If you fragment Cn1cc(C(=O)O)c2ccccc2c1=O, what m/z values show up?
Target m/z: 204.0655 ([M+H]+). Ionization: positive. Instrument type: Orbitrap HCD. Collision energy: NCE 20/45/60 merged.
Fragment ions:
+++, >30%: [204.0649, 117.0569, 145.0519]
++, 5-30%: [186.0546, 160.0390, 89.0382, 116.0491, 172.0391, 144.0440]
+, <5%: [158.0598, 130.0648, 131.0488]
